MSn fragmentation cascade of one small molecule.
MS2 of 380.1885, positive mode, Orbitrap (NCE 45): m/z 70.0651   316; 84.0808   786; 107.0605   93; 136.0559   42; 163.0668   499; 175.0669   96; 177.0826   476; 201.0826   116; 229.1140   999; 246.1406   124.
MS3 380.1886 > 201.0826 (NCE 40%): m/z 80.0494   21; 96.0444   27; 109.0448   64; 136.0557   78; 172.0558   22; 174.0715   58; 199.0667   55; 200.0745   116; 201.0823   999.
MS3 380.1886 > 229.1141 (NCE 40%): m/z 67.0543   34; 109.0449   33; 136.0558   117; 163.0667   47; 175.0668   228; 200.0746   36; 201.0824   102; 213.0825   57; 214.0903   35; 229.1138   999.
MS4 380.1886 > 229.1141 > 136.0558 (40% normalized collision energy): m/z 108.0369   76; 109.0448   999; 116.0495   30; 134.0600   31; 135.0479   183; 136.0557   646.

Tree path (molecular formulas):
C21H23FN5O+ -(C9H13N3O)-> C12H10FN2+
C21H23FN5O+ -(C7H9N3O)-> C14H14FN2+
1. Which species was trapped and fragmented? [M+H]+
2. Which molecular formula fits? C21H22FN5O
3. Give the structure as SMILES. O=C(CCc1cncnc1)N1CCCCC1c1ncc(-c2cccc(F)c2)[nH]1
